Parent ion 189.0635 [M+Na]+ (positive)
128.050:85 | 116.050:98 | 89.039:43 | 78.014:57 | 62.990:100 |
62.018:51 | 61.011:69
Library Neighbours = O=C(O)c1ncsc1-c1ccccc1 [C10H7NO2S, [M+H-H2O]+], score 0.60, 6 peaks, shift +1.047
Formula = C8H10N2O2
Smiles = O=C(O)c1cc2n(n1)CCCC2
Instrument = Orbitrap ID-X
Collision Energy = 60% (normalized)
